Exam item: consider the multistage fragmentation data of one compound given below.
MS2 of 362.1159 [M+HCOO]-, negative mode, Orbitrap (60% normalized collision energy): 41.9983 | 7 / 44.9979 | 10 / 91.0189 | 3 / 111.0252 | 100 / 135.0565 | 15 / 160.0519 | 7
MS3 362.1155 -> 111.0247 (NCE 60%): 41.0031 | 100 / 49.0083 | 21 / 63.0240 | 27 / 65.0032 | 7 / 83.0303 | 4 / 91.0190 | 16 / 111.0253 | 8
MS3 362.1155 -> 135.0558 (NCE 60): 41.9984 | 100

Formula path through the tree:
C17H17FN3O5- -(C11H13N3O4)-> C6H4FO-
C17H17FN3O5- -(C10H10FNO4)-> C7H7N2O-
1. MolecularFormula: C16H16FN3O3
2. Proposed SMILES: NC(=O)c1cccc(NC(=O)NCCOc2ccc(F)cc2)c1
